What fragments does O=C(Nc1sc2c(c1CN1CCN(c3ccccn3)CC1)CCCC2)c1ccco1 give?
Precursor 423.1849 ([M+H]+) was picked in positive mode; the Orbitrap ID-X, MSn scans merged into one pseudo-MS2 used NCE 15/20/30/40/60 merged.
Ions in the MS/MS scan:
| m/z | rel. int. |
|---|---|
| 232.0791 | 24 |
| 192.0476 | 57 |
| 164.1181 | 68 |
| 122.0057 | 54 |
| 121.0759 | 100 |
| 96.0443 | 42 |
| 95.0126 | 60 |
| 78.0337 | 35 |
